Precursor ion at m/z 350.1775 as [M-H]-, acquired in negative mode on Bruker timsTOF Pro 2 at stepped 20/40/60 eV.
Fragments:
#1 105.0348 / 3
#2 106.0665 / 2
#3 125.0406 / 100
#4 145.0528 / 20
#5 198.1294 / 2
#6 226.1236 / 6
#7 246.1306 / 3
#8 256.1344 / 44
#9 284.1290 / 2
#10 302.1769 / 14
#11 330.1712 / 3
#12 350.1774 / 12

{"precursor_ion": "C19H25FNO4-", "fragments": "256.1344 C16H18NO2-; 226.1236 C15H16NO-; 125.0406 C7H6FO-", "formula": "C19H26FNO4", "smiles": "CCOC1CC(NC(=O)COc2cc(C)ccc2F)C12CCOCC2"}
